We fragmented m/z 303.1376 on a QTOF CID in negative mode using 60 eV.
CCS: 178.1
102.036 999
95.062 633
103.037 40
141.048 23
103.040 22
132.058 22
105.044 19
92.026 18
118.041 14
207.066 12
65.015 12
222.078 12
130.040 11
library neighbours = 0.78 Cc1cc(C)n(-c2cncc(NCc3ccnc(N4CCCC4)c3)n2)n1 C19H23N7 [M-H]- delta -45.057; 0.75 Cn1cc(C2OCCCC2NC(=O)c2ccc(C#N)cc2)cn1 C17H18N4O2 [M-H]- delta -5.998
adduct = [M-H]-
neutral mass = 304.1436
formula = C17H16N6
rdbe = 13
groups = nitrile; benzene ring; pyrazole
smiles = c1cc(CNc2cncc(-n3nc(C)cc3C)n2)ccc1C#N
